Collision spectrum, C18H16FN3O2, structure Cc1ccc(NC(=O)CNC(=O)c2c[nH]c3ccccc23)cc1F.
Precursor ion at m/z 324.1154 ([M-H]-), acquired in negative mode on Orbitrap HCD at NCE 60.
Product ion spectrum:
41.9980 421 CNO-
116.0499 999 C8H6N-
124.0561 592
181.0773 518
207.0565 24
